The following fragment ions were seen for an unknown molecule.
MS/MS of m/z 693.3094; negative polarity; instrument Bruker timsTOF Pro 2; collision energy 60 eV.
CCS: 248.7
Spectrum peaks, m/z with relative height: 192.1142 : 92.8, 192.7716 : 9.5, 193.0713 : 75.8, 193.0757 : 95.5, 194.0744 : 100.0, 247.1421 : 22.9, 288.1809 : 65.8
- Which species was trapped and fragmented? [2M-H]-
- Formula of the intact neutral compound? C14H20F3N5O2
- What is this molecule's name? N-{[5-(oxolan-2-yl)-4H-1,2,4-triazol-3-yl]methyl}-3-(trifluoromethyl)piperidine-1-carboxamide
- Best-matching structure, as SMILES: O=C(NCc1nnc(C2CCCO2)[nH]1)N1CCCC(C(F)(F)F)C1
